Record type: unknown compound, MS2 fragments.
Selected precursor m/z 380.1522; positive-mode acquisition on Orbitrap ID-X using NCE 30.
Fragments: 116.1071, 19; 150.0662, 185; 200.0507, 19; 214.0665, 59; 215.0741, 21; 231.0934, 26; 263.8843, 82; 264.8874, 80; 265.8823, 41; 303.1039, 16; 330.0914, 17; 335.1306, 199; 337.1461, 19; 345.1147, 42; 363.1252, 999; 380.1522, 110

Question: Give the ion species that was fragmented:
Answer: [M+H]+
Question: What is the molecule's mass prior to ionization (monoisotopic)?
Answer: 379.1445
Question: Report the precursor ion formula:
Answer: C20H19FN5O2+
Question: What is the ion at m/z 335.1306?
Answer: C19H16FN4O+
Question: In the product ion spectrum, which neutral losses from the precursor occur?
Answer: H3N (ammonia) to 363.1252; CH3NO (formamide (or NH3 + CO)) to 335.1306
Question: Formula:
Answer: C20H18FN5O2
Question: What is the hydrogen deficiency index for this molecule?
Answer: 14
Question: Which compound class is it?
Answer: Pyridines and derivatives / Phenylpyridines
Question: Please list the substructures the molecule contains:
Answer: lactam; methoxy; benzene ring; pyridine; pyrimidine; aryl fluoride
Question: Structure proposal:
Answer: COc1cccc(-c2cc(F)ccc2C2Cc3nc(N)nc(C)c3C(=O)N2)n1
Question: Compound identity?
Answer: NVP-HSP990
